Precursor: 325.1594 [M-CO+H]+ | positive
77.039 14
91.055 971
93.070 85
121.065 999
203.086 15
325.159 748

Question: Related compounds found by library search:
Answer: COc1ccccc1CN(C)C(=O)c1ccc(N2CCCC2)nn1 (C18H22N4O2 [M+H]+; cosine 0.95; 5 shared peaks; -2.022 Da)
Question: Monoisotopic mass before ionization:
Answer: 352.1457
Question: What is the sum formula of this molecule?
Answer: C17H24N2O4S
Question: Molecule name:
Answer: 4-(3,4-dihydro-2H-1-benzopyran-6-sulfonyl)-1-(2-methylpropyl)piperazin-2-one
Question: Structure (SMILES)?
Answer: CC(C)CN1CCN(S(=O)(=O)c2ccc3c(c2)CCCO3)CC1=O
Question: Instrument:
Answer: Bruker timsTOF Pro 2
Question: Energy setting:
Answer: stepped 20/40/60 eV
Question: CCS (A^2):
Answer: 173.8
